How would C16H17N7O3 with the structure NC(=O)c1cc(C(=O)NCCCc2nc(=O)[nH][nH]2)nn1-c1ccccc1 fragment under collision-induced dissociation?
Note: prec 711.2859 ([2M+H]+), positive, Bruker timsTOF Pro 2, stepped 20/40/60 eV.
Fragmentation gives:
112.1115 5
126.0670 18 C5H8N3O+
151.0875 12
159.0811 12
187.1128 10
205.1231 9
214.0618 23 C11H8N3O2+
338.1361 6 C16H16N7O2+
339.1202 6 C16H15N6O3+
356.1467 100 C16H18N7O3+
711.2893 9
Collision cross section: 257.8
